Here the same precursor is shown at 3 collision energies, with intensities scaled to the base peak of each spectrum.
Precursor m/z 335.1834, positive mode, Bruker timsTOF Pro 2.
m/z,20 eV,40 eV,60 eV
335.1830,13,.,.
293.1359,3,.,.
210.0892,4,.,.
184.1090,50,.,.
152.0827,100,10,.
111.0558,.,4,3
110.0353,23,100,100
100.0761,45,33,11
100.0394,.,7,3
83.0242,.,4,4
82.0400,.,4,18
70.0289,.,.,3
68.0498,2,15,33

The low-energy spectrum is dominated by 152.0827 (C7H10N3O+), the high-energy spectrum by 110.0353 (C4H4N3O+).
What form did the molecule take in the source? [M+H]+. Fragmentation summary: 184.1090 C8H14N3O2+; 152.0827 C7H10N3O+; 110.0353 C4H4N3O+; 100.0761 C5H10NO+; 82.0400 C3H4N3+; 68.0498 C4H6N+. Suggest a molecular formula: C15H22N6O3. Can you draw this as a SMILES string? COC1CC(c2nc(C)no2)N(C(=O)Nc2ccnn2C(C)C)C1.
